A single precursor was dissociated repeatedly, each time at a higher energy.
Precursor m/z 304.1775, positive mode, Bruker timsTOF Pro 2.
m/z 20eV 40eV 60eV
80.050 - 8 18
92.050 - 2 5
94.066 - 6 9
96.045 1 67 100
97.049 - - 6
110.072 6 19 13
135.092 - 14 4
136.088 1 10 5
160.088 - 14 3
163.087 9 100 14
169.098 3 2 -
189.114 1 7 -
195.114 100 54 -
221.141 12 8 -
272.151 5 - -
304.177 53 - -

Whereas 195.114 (C10H15N2O2+) is the most intense fragment under gentle conditions, 96.045 (C5H6NO+) prevails under harsh ones.
Q: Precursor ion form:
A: [M+H]+
Q: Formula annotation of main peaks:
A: 221.141 C11H17N4O+, 195.114 C10H15N2O2+, 163.087 C9H11N2O+, 160.088 C9H10N3+, 135.092 C8H11N2+, 110.072 C5H8N3+, 96.045 C5H6NO+, 80.050 C5H6N+
Q: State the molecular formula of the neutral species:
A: C15H21N5O2
Q: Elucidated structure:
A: COC1CC(c2nc(C3CC3)n[nH]2)N(Cc2cc(C)no2)C1
